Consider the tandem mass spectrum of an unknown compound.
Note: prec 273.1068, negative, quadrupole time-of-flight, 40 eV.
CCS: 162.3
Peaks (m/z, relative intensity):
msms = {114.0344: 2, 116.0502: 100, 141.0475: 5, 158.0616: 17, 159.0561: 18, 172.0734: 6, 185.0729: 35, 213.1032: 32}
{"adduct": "[M-H]-", "neutral_mass": "274.1140", "formula": "C15H18N2OS", "rdbe": "8", "smiles": "CC1SCCN(C(=O)c2cccc3cc[nH]c23)C1C"}
